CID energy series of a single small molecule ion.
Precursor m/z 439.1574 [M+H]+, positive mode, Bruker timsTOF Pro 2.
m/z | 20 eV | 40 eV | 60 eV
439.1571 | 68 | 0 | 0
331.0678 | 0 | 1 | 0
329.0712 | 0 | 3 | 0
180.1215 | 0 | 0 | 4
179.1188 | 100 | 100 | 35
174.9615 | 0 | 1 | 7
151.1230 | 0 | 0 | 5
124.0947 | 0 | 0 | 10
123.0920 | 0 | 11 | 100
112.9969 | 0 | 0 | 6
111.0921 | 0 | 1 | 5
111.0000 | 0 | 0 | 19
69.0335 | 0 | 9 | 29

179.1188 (C10H15N2O+) rules the low-energy spectrum, and 123.0920 (C7H11N2+) rules the high-energy one.
{"fragments": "179.1188 C10H15N2O+, 123.0920 C7H11N2+, 111.0000 C6H4Cl+, 69.0335 C4H5O+", "formula": "C20H27ClN4O3S", "smiles": "Cc1nn(CC(C)C(=O)N2CCN(S(=O)(=O)c3ccc(Cl)cc3)CC2)c(C)c1C"}
